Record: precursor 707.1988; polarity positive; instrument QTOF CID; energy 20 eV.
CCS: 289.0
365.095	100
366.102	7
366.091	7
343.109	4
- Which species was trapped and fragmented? [2M+Na]+
- What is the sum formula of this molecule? C18H18N2O3S
